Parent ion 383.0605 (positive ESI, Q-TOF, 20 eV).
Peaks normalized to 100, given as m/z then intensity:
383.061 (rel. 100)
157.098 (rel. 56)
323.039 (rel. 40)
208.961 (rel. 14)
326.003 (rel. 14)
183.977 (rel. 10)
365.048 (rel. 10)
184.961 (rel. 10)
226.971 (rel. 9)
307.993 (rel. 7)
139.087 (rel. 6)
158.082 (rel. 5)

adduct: [M+H]+
neutral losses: H2O (water) to 365.048, C2H4O2 (acetic acid) to 323.039
formula: C16H19BrN2O4
smiles: CCN1CC(C(=O)NC(CC(=O)O)c2cccc(Br)c2)CC1=O
